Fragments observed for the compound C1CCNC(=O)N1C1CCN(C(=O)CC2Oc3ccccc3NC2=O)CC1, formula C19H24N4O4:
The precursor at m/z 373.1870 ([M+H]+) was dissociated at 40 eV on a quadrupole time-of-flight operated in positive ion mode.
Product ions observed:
peaks = [(84.082, 32, "C5H10N+"), (101.072, 31, "C4H9N2O+"), (120.045, 36, "C7H6NO+"), (139.087, 4, "C7H11N2O+"), (148.040, 100, "C8H6NO2+"), (167.119, 12, "C9H15N2O+"), (184.145, 67, "C9H18N3O+"), (190.050, 32, "C10H8NO3+")]
Ion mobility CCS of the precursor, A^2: 186.5
